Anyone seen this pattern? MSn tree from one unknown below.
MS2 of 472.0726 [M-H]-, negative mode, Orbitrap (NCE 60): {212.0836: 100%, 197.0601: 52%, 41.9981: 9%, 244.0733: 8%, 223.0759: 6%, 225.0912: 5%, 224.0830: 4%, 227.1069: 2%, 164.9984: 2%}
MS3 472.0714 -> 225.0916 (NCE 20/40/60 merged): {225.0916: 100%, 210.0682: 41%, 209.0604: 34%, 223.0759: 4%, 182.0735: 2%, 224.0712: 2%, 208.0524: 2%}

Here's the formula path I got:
C24H20Cl2NO5- -(C9H7Cl2NO3)-> C15H13O2-
{"formula": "C24H21Cl2NO5", "smiles": "c1cc(-c2c(OC)cccc2OC)ccc1CC(NC(=O)c1c(Cl)cccc1Cl)C(=O)O"}
